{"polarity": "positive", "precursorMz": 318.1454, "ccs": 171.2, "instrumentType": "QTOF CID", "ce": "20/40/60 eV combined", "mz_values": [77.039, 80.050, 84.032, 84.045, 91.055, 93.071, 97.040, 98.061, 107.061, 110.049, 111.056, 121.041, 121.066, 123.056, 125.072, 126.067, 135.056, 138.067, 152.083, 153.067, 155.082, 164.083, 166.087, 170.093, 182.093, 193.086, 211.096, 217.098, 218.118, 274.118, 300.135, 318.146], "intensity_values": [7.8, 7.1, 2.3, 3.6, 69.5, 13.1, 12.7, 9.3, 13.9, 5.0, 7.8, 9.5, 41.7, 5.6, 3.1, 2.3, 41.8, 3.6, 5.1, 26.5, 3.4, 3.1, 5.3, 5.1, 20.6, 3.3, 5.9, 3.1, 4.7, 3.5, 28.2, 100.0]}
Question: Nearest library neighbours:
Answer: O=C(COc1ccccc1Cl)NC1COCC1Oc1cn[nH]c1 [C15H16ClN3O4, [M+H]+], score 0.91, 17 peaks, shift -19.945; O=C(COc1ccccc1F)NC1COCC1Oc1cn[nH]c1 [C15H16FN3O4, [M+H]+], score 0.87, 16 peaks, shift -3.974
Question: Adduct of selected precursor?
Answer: [M+H]+
Question: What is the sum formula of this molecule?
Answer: C16H19N3O4
Question: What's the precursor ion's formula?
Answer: C16H20N3O4+
Question: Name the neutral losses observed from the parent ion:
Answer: H2O (water) to 300.135
Question: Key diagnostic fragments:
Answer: 77.039 = phenyl
Question: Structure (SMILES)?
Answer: Cc1ccc(OCC(=O)NC2COCC2Oc2cn[nH]c2)cc1
